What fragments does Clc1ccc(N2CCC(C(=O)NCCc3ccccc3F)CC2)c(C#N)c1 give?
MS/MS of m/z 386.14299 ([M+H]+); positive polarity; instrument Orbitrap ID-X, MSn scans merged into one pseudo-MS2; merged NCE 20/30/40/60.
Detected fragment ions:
m/z 55.05421; int 15
m/z 123.06034; int 9
m/z 163.00572; int 12
m/z 167.07297; int 11
m/z 218.06066; int 9
m/z 219.06843; int 46
m/z 229.05280; int 22
m/z 247.06325; int 100
